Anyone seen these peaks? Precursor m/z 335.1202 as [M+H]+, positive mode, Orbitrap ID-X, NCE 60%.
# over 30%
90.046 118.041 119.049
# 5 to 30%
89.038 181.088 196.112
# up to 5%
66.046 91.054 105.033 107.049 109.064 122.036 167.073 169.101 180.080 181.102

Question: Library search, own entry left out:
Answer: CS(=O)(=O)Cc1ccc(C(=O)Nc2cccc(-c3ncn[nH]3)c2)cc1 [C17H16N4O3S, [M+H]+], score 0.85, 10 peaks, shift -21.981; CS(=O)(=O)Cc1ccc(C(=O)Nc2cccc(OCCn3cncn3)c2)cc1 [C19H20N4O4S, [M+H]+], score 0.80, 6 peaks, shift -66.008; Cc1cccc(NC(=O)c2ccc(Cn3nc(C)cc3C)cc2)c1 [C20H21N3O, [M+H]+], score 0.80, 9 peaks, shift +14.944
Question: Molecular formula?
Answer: C20H18N2OS
Question: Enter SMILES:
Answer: Cc1ccc(NC(=O)c2ccc(CSc3ccccn3)cc2)cc1
